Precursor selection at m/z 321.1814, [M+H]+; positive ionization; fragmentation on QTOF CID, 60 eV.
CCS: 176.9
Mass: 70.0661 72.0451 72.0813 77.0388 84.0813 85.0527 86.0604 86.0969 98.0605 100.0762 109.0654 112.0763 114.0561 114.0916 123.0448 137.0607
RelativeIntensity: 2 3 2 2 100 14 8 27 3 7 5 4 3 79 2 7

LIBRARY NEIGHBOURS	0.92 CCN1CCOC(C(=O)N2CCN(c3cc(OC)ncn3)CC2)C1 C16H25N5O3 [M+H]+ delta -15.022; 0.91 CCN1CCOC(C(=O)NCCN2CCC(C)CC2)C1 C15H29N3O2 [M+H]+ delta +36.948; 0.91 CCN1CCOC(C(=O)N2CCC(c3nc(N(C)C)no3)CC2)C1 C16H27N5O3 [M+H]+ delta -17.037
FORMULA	C17H24N2O4
PRECURSOR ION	C17H25N2O4+
SMILES	CCN1CCOC(C(=O)N2CCOc3ccc(OC)cc3C2)C1
